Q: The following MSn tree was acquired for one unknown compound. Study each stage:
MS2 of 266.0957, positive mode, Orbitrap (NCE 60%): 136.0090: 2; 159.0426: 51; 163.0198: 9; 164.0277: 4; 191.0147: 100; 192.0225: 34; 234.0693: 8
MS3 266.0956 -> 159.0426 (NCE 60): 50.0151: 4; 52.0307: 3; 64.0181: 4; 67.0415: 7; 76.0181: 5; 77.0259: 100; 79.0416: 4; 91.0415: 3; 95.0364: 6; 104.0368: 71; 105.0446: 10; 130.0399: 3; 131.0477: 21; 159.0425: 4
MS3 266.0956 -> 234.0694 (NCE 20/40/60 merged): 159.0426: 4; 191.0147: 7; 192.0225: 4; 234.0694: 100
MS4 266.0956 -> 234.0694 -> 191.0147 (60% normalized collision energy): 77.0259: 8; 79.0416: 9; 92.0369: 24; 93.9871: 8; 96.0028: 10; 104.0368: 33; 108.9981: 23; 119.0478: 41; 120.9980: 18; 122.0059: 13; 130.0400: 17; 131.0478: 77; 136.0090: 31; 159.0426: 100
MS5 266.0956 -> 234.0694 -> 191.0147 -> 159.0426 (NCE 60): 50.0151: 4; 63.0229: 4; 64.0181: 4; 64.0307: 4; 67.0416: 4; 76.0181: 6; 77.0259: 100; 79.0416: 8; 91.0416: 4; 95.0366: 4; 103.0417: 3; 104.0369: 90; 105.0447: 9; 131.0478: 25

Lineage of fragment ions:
C12H16N3O2S+ -(C4H11OS)-> C8H5N3O+
C12H16N3O2S+ -(CH4O)-> C11H12N3OS+ -(C3H7)-> C8H5N3OS+ -(S)-> C8H5N3O+
Adduct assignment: [M+H]+
What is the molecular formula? C12H15N3O2S
Compound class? 2-benzimidazolylcarbamic acid esters
Which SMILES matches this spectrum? CCCSc1ccc2nc(NC(=O)OC)[nH]c2c1
Identified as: albendazole
